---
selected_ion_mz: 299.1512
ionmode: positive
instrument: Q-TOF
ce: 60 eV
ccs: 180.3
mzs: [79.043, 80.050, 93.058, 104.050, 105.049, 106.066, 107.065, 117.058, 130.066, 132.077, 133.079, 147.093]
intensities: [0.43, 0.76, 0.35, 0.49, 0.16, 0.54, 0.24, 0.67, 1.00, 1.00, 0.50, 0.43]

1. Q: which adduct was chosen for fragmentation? [M+H]+
2. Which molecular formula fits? C16H18N4O2
3. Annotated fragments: 130.066 C9H8N+, 117.058 C8H7N+, 80.050 C5H6N+
4. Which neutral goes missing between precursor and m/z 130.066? C7H11N3O2
5. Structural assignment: Cc1nc(C(=O)NC(c2ccncc2)C2CC2)c(=O)[nH]c1C
